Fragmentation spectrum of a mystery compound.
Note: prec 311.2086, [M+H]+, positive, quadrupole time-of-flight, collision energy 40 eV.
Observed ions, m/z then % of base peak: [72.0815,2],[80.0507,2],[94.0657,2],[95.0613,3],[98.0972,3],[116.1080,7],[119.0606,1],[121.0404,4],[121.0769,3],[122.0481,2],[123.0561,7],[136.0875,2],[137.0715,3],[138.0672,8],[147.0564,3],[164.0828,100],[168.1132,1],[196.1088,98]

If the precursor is [M+H]+, then M = 311.2086 - 1.0073 = 310.2013 Da.
Of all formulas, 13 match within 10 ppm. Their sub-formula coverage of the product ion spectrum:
C15H26N4O3 +2.7 ppm, 97%
C13H23FN8 -5.3 ppm, 7%
C10H27ClN8O +5.4 ppm, 44%
C9H27N8O2P +6.0 ppm, 46%
C10H24F2N8O -9.0 ppm, 7%
Given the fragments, C15H26N4O3 is the most plausible formula (+2.7 ppm; RDBE 5).
Major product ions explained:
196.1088 C9H14N3O2+, loss of C6H13NO
164.0828 C8H10N3O+, loss of C7H17NO2
138.0672 C6H8N3O+, loss of C9H19NO2
123.0561 C6H7N2O+, loss of C9H20N2O2
116.1080 C6H14NO+, loss of C9H13N3O2
Fragments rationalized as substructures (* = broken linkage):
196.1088 *C(=O)Nc1c(C)nn(CCOC)c1C
164.0828 *CCn1nc(C)c(NC(*)=O)c1C
138.0672 *C(=O)Nc1c(C)nn(*)c1C
116.1080 *N1CCCOC(C)C1
What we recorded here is N-[1-(2-methoxyethyl)-3,5-dimethyl-1H-pyrazol-4-yl]-2-methyl-1,4-oxazepane-4-carboxamide, with formula C15H26N4O3 and SMILES COCCn1nc(C)c(NC(=O)N2CCCOC(C)C2)c1C.
